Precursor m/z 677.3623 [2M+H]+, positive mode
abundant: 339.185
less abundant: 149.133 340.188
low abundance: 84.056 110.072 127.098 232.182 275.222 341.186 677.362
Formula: C16H26N4O2S
Fragments: 339.185 C16H27N4O2S+; 149.133 C11H17+
Smiles: CC(NS(=O)(=O)CC12CC3CC(CC(C3)C1)C2)c1nncn1C
Name: 1-(adamantan-1-yl)-N-[1-(4-methyl-4H-1,2,4-triazol-3-yl)ethyl]methanesulfonamide
Instrument: Bruker timsTOF Pro 2
Collision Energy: stepped 20/40/60 eV
Ccs: 257.6
